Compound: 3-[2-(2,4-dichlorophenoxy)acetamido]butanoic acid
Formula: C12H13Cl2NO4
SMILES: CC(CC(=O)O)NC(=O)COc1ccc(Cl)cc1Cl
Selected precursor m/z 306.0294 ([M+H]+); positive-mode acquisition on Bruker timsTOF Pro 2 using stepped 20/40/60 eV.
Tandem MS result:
# mass	int	label
288.019	17	C12H12Cl2NO3+
246.009	100	C10H10Cl2NO2+
219.994	10	C8H8Cl2NO2+
218.014	9	C9H10Cl2NO+
174.972	45	C7H5Cl2O+
172.967	4
146.977	12	C6H5Cl2+
144.961	23	C6H3Cl2+
126.055	13	C6H8NO2+
111.000	25	C6H4Cl+
108.985	4	C6H2Cl+
69.033	3	C4H5O+
Collision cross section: 165.9
